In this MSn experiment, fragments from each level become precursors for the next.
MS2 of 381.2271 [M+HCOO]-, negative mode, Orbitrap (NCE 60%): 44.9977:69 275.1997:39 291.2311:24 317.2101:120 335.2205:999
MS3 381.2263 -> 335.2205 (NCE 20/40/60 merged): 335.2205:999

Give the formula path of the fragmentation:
C21H33O6- -(CH2O2)-> C20H31O4-
1. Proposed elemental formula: C20H32O4
2. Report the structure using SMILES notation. C=C1CCC2C(C)(C(=O)O)CCCC2(C)C1CCC(C)CC(=O)O
3. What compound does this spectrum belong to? Dihydroagathic acid
4. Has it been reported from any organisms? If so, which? Pinus sylvestris, Pinus merkusii, Pinus nigra, Juniperus formosana and others
